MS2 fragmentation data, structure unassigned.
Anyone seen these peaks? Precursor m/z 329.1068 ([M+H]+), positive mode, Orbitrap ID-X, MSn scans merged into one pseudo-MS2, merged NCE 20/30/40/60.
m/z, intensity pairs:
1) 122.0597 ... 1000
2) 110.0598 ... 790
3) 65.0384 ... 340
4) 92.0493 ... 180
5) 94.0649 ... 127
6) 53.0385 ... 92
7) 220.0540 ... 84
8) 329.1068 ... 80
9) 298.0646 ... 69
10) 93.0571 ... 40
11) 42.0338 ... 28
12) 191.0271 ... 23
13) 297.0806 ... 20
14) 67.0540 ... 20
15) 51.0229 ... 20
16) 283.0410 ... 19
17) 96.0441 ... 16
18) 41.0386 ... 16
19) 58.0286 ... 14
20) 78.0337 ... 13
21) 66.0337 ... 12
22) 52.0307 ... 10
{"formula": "C16H16N4O2S", "name": "N-[(2-METHOXYPYRIDIN-3-YL)METHYL]-N-METHYL-3-(THIOPHEN-2-YL)-1H-PYRAZOLE-5-CARBOXAMIDE", "smiles": "COc1ncccc1CN(C)C(=O)c1cc(-c2cccs2)[nH]n1"}
